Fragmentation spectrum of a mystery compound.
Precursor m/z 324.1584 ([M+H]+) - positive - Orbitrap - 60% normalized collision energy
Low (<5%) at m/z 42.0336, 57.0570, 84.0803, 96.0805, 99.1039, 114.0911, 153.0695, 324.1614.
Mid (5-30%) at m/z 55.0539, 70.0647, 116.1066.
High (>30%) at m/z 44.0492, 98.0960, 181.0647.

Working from [M+H]+: M = 324.1584 - 1.0073 = 323.1511 Da.
Got 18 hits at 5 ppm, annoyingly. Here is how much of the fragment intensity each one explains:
C14H22N5O2P 0.0 ppm, 74%
C10H19F2N7O3 -1.9 ppm, 100%
C20H21NO3 -3.2 ppm, 100%
C11H23FN5O3P -3.5 ppm, 100%
C12H23ClFN5O2 -4.0 ppm, 100%
Fragment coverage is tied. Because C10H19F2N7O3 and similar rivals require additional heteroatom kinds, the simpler C20H21NO3 is chosen (-3.2 ppm; RDBE 11).
MS2 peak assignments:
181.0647 C13H9O+, loss of C7H13NO2
116.1066 C6H14NO+, loss of C14H8O2
98.0960 C6H12N+, loss of C14H10O3
70.0647 C4H8N+, loss of C16H14O3
44.0492 C2H6N+, loss of C18H16O3
The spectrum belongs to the C20H21NO3 compound CN1CCC(OC(=O)C2c3ccccc3Oc3ccccc32)CC1.
